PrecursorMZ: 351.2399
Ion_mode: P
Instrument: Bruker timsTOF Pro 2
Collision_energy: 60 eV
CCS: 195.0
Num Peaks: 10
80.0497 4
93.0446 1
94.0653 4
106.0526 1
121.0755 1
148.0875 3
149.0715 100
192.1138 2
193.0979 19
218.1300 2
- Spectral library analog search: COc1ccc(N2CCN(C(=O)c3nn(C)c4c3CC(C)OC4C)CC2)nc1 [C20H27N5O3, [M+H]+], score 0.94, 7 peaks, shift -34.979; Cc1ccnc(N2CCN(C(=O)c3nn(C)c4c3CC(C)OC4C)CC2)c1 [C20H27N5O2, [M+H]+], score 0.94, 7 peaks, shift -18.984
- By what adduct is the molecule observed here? [M+H]+
- From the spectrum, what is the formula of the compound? C18H30N4O3
- Interpreted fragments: 193.0979 C10H13N2O2+; 149.0715 C8H9N2O+; 80.0497 C5H6N+
- Candidate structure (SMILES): CC1Cc2c(C(=O)N3CCN(CC(C)(C)O)CC3)nn(C)c2C(C)O1
